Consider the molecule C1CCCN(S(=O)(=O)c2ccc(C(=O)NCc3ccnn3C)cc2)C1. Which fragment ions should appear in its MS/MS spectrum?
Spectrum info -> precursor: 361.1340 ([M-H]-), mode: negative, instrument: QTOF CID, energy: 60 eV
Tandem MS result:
# Minor [<5%]
224.0746
# Intermediate [5-30%]
63.9630; 64.9707; 81.0458; 213.0905
# Dominant [>30%]
76.0319; 139.9938; 148.0436
